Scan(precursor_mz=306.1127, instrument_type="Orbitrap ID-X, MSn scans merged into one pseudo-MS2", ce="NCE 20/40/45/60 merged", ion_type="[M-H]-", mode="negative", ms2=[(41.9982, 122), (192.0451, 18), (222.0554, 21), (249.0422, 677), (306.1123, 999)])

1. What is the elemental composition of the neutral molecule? C19H17NO3
2. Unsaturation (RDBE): 12
3. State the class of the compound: Phenanthrenes and derivatives / Phenanthraquinones
4. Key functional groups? amide; ketone; benzene ring
5. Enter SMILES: CC(C)(C)C(=O)Nc1ccc2c(c1)C(=O)C(=O)c1ccccc1-2
